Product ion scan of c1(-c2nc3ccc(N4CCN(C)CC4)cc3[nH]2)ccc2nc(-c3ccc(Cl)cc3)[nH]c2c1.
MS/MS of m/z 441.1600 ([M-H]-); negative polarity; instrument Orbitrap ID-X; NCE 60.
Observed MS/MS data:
strong (>30%): 357.0768 [C20H12ClN5-] 370.0847 [C21H13ClN5-] 382.0847 [C22H13ClN5-]
medium (5-30%): 342.0660 356.0803 384.1005 [C22H15ClN5-] 441.1579 [C25H22ClN6-]
weak (<5%): 252.0326 321.1006 [C20H11N5-] 368.0684 [C21H11ClN5-]
